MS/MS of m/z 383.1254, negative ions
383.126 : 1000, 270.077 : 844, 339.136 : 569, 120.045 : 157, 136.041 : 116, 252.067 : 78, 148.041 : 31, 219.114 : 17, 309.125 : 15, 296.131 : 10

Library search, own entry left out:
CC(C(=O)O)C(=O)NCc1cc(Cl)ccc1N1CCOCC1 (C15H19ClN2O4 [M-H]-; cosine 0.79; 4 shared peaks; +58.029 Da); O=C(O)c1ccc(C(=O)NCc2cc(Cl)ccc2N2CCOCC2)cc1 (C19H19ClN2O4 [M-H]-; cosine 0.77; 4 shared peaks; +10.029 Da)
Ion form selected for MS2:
[M-H]-
Possible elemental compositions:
C11H22FN6O6P (+1.1 ppm), C20H20N2O6 (+1.4 ppm), C23H19F3O2 (-2.7 ppm); 132 CHNOPSFCl formulas within 10 ppm
Chemical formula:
C20H20N2O6
Composition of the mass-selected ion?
C20H19N2O6-
Exercise: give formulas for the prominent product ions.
339.136 C19H19N2O4-, 252.067 C15H10NO3-, 148.041 C8H6NO2-, 136.041 C7H6NO2-, 120.045 C7H6NO-
Observed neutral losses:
CO2 (carbon dioxide) to 339.136
Chemical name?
4-{3-[(2-carbamoylphenoxy)methyl]benzoyl}morpholine-3-carboxylic acid
Annotation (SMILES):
c1cc(COc2ccccc2C(N)=O)cc(C(=O)N2CCOCC2C(=O)O)c1
Instrument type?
Bruker timsTOF Pro 2
Which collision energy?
20 eV
Collision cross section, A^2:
184.6
